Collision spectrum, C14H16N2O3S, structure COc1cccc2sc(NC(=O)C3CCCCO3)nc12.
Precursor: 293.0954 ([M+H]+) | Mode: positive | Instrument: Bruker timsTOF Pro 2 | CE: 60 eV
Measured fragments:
strong (>30%): 166.0206
medium (5-30%): 139.0097 111.0146 192.0000 181.0443 85.0655 96.0037
weak (<5%): 123.0145
